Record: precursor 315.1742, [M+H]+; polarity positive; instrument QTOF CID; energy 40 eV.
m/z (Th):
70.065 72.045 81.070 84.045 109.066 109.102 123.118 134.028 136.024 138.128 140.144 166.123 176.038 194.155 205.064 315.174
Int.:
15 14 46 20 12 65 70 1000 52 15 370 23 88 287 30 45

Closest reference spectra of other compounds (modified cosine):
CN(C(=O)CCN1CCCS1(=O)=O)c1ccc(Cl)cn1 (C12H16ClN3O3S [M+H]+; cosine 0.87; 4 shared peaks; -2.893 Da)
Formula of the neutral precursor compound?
C15H26N2O3S
From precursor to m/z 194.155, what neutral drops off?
C3H7NO2S
Inferred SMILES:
CC1(C)CN(C(=O)CCN2CCCS2(=O)=O)C2CCCC21
